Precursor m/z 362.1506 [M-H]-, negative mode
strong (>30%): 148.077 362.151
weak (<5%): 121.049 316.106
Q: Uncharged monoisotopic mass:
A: 363.1583
Q: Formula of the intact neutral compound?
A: C21H21N3O3
Q: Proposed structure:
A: O=C(CCCc1nnc(-c2ccccc2)o1)N1CCCc2cccc(O)c21
Q: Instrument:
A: Bruker timsTOF Pro 2
Q: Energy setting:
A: 20 eV
Q: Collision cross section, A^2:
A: 198.2
